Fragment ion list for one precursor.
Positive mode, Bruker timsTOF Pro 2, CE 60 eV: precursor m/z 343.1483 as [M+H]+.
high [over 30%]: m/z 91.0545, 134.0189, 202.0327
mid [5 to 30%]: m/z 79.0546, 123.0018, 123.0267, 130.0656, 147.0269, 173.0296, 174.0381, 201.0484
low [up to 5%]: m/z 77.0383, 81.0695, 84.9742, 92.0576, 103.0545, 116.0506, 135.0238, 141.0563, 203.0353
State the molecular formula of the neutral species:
C19H22N2O2S
Structure, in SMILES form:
O=C(c1csc(Cc2ccccc2)n1)N1CCOCC2(CCC2)C1
